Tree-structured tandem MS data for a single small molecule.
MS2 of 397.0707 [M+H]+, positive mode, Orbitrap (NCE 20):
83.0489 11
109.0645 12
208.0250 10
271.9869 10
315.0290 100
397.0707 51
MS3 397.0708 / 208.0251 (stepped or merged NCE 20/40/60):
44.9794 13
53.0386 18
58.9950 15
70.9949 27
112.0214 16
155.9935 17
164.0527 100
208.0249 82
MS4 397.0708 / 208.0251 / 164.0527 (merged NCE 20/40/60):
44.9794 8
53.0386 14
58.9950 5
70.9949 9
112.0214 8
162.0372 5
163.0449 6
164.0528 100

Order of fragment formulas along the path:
C17H21N2O3S3+, minus C7H11NO3S gives C10H10NS2+, minus CS gives C9H10NS+
Q: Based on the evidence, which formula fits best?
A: C17H20N2O3S3
Q: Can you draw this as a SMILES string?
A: Cc1nc(-c2cc(S(=O)(=O)NC(C)Cc3ccco3)c(C)s2)sc1C
